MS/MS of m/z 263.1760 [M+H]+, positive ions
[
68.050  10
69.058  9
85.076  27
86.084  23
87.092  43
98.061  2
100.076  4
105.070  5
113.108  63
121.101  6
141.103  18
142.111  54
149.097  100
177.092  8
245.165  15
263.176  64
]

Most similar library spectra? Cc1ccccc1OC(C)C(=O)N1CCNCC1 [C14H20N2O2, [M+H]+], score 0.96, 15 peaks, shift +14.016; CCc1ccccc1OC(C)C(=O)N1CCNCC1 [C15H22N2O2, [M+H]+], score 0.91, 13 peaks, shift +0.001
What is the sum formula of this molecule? C15H22N2O2
Fragmentation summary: 245.165 C15H21N2O+, 149.097 C10H13O+, 142.111 C7H14N2O+, 141.103 C7H13N2O+, 113.108 C6H13N2+, 87.092 C4H11N2+, 86.084 C4H10N2+, 85.076 C4H9N2+
Parent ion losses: H2O (water) to 245.165
Which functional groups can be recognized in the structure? amide, secondary amine, benzene ring, piperazine
Please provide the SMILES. Cc1ccc(OC(C)C(=O)N2CCNCC2)c(C)c1
What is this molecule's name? 2-(2,4-dimethylphenoxy)-1-(piperazin-1-yl)propan-1-one
MS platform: Bruker timsTOF Pro 2
CE: 20 eV
Collision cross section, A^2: 163.6
